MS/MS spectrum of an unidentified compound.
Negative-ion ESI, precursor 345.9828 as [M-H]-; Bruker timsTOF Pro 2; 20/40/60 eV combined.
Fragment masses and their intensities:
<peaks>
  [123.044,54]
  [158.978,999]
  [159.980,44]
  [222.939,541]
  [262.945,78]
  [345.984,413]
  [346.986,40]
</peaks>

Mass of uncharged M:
346.9898
Which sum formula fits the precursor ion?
C12H10Cl2N3O3S-
Which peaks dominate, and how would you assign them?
222.939 C7H5Cl2O2S-, 158.978 C7H5Cl2-
Assign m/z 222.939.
C7H5Cl2O2S-
Assign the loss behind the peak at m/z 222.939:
C5H5N3O
What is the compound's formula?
C12H11Cl2N3O3S
Ring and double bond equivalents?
8
What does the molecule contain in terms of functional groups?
aniline nitrogen, sulfonamide, benzene ring, aryl chloride
Putative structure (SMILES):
O=S(=O)(Cc1ccc(Cl)c(Cl)c1)Nc1noc(C2CC2)n1
